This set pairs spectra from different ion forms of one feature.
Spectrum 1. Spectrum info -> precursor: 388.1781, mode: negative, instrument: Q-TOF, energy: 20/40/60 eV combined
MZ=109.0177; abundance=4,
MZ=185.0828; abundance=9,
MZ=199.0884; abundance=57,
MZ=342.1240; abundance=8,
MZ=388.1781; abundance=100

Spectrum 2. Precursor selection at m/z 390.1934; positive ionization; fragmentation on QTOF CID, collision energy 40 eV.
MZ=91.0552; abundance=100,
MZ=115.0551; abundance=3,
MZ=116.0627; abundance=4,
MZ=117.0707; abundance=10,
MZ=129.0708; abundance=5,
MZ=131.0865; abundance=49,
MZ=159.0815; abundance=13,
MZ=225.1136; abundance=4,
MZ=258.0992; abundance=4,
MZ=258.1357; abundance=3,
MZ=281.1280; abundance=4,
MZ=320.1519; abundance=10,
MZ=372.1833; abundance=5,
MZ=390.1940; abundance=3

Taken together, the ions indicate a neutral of 389.1854 from 388.1781 as [M-H]-, 389.1861 from 390.1934 as [M+H]+.
Formula: C22H23N5O2
Fragments: from the [M-H]- precursor, 185.0828 C10H9N4-
Smiles: c1ccc(CC2(C(=O)Nc3ncn(CC(=O)NCc4ccccc4)n3)CC2)cc1
